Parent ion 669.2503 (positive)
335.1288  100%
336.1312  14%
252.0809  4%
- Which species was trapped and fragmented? [2M+H]+
- Formula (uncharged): C14H18N6O2S
- MS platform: Bruker timsTOF Pro 2
- Which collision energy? 20 eV
- CCS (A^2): 259.6
